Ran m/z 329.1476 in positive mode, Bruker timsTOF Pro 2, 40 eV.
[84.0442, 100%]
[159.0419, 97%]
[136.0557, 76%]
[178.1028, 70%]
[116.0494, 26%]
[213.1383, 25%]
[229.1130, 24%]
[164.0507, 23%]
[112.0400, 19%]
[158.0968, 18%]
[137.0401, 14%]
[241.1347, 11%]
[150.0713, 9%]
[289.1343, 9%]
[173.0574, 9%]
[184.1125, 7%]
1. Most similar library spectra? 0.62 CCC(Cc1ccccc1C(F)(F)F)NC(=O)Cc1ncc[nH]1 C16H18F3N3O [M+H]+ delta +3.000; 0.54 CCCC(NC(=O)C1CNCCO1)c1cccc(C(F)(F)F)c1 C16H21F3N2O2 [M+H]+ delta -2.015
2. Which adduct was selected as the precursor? [M+H]+
3. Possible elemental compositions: C11H25FN4O2S2 (+0.1 ppm), C16H19F3N2O2 (+1.4 ppm), C9H22FN6O4P (-6.4 ppm), C12H15F3N8 (+9.6 ppm); 49 CHNOPSFCl formulas within 10 ppm
4. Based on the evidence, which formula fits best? C16H19F3N2O2
5. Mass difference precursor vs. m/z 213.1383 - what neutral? C2H3F3O2
6. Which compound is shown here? N-{2-methyl-2-[3-(trifluoromethyl)phenyl]propyl}-5-oxopyrrolidine-2-carboxamide
7. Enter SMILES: CC(C)(CNC(=O)C1CCC(=O)N1)c1cccc(C(F)(F)F)c1
